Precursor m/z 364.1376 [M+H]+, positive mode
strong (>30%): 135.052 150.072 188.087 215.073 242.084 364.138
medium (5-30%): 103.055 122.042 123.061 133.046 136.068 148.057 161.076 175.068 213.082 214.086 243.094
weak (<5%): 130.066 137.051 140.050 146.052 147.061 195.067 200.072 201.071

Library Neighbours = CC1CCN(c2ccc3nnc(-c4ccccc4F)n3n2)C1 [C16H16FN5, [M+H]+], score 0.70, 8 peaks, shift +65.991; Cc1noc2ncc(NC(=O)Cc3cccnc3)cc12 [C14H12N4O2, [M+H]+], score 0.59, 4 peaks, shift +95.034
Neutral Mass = 363.1296
Formula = C20H15F2N5
Fragments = 242.084 C12H9FN5+; 215.073 C11H8FN4+; 150.072 C9H9FN+; 148.057 C9H7FN+; 133.046 C9H6F+; 123.061 C8H8F+; 122.042 C7H5FN+; 103.055 C8H7+
Rdbe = 15
Groups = benzene ring, aryl fluoride
Smiles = Fc1ccccc1-c1nnc2ccc(N3CCc4c(F)cccc4C3)nn12
Name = 5-fluoro-2-[3-(2-fluorophenyl)-[1,2,4]triazolo[4,3-b]pyridazin-6-yl]-1,2,3,4-tetrahydroisoquinoline
Instrument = Bruker timsTOF Pro 2
Collision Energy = 40 eV
Ccs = 182.9
